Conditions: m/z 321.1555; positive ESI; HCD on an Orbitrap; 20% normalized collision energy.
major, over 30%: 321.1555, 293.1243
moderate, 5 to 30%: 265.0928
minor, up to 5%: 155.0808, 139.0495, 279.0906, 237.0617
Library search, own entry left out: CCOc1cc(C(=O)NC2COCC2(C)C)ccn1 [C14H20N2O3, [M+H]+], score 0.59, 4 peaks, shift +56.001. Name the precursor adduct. [M+H]+. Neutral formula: C15H20N4O4. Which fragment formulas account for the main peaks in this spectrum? 293.1243 C13H17N4O4+, 265.0928 C11H13N4O4+, 155.0808 C7H11N2O2+. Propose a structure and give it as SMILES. CCOC(=O)c1cnn(-c2nc(OCC)cc(OCC)n2)c1C.
